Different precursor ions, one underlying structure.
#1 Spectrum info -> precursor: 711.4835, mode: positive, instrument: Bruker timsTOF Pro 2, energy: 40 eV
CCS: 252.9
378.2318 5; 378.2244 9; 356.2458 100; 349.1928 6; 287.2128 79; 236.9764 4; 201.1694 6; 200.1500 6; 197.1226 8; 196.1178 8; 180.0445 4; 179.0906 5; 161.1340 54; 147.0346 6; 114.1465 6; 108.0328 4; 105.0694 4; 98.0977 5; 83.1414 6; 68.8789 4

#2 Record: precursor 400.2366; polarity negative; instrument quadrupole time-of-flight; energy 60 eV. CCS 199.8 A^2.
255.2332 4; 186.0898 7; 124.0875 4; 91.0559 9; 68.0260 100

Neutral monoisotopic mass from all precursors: 355.2381 from 711.4835 as [2M+H]+; 355.2384 from 400.2366 as [M+HCOO]-.
formula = C20H29N5O
fragments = from the [2M+H]+ precursor, 356.2458 C20H30N5O+; 287.2128 C18H27N2O+; 196.1178 C8H14N5O+; 161.1340 C12H17+; 98.0977 C6H12N+
smiles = Cc1cccc(C(NC(=O)N2CCCC(n3cncn3)C2)C(C)(C)C)c1
name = N-[2,2-dimethyl-1-(3-methylphenyl)propyl]-3-(1H-1,2,4-triazol-1-yl)piperidine-1-carboxamide
